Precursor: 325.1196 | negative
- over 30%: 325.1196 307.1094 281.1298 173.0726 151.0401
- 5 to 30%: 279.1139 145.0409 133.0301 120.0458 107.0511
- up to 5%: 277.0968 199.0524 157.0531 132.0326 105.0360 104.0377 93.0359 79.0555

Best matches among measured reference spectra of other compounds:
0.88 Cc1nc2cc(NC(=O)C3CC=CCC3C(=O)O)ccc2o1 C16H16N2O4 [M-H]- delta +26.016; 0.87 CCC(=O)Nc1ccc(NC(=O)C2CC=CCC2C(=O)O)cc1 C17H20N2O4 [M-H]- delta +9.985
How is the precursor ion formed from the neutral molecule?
[M-H]-
Anyone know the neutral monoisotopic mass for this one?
326.1267
What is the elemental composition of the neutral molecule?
C18H18N2O4
Structure, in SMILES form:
O=C(O)C1CC=CCC1C(=O)Nc1ccc2oc(C3CC3)nc2c1
Instrument:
Bruker timsTOF Pro 2
CE:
stepped 20/40/60 eV
CCS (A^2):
186.0
